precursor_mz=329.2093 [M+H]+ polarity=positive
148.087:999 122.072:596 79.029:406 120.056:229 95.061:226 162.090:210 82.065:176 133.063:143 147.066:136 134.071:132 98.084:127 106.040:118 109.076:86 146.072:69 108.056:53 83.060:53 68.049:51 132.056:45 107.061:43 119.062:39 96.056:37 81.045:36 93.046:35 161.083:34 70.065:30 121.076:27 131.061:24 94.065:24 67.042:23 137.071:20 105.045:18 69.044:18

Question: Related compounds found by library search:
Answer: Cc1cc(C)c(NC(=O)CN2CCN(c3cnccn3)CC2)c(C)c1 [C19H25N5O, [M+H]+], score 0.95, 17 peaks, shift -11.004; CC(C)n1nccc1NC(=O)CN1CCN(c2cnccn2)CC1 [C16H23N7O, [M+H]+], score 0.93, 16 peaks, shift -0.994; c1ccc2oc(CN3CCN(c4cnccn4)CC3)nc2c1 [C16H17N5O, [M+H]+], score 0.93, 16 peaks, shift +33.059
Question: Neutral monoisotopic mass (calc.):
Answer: 328.2012
Question: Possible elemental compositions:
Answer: C17H24N6O (+2.6 ppm), C12H30FN4O3P (-5.9 ppm), C16H31F3OS (-8.4 ppm), C19H33ClS (+8.8 ppm); 25 CHNOPSFCl formulas within 10 ppm
Question: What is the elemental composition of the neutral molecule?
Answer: C17H24N6O
Question: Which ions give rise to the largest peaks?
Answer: 148.087 C8H10N3+; 147.066 C7H7N4+; 134.071 C7H8N3+; 122.072 C6H8N3+; 120.056 C6H6N3+; 95.061 C5H7N2+; 82.065 C5H8N+; 79.029 C4H3N2+
Question: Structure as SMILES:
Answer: Cn1nccc1C1OCCC1CN1CCN(c2cnccn2)CC1
Question: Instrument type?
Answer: Bruker timsTOF Pro 2
Question: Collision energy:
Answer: 60 eV
Question: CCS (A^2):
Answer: 177.0
